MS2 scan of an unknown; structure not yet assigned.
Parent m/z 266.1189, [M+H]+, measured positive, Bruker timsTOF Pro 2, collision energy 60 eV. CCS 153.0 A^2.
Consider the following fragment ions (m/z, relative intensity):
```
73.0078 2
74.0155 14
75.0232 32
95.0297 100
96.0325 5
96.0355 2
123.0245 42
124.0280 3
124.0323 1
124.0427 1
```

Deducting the [M+H]+ adduct from the precursor gives 266.1189 - 1.0073 = 265.1116 Da.
The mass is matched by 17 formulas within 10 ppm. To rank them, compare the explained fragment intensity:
C14H16FNO3 +0.8 ppm, 95%
C12H13F2N5 -8.6 ppm, 77%
C7H13F2N7O2 +6.6 ppm, 62%
Fragment-based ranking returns C14H16FNO3; error = +0.8 ppm, RDBE = 7.
Peak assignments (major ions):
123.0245 C7H4FO+, loss of C7H13NO2
95.0297 C6H4F+, loss of C8H13NO3
75.0232 C6H3+, loss of C8H14FNO3
74.0155 C6H2+, loss of C8H15FNO3
The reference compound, CC(CN(C(=O)c1ccccc1F)C1CC1)C(=O)O, has the formula C14H16FNO3.
Stereo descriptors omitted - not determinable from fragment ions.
